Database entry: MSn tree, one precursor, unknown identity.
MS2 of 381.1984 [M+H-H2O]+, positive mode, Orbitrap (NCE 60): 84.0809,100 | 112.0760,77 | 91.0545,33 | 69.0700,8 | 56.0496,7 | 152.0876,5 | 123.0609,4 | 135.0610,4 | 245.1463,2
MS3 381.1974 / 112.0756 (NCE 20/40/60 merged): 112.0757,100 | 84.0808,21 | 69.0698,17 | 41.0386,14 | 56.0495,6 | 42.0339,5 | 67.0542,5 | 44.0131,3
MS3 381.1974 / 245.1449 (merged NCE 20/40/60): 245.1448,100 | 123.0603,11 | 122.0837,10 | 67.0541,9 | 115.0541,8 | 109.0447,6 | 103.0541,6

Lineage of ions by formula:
C23H26FN2O2+, minus C17H16FNO gives C6H10NO+
C23H26FN2O2+, minus C8H8O2 gives C15H18FN2+
{"formula": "C23H27FN2O3", "smiles": "CC(O)(CNC(=O)C1CCCN(C(=O)Cc2ccccc2)C1)c1ccc(F)cc1"}
